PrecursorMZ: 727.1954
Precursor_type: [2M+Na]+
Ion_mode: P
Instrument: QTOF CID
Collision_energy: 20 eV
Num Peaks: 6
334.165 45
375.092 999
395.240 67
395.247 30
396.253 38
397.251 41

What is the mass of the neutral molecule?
352.1028
Chemical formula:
C15H20N4O2S2
